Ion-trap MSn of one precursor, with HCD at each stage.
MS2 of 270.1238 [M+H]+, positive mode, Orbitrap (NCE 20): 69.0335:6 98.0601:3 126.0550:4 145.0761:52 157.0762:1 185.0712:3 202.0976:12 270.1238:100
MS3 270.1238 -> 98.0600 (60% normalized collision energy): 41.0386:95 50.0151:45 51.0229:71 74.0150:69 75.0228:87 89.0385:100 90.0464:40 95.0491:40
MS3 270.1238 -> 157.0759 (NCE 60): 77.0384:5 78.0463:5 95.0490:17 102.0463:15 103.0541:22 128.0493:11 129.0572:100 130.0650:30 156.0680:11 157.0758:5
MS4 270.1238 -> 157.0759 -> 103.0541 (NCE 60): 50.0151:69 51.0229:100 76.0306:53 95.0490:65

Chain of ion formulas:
C15H16N3O2+ -(C10H8N2O)-> C5H8NO+
C15H16N3O2+ -(C5H7NO2)-> C10H9N2+ -(C2H2N2)-> C8H7+
Molecular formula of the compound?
C15H15N3O2
Proposed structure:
O=C(CNC(=O)C1CC1)Nc1cccc2ncccc12
